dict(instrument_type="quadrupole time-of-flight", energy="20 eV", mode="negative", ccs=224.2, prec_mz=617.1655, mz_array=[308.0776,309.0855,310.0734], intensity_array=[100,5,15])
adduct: [2M-H]-
neutral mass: 309.0856
formula: C12H15ClF3N3O
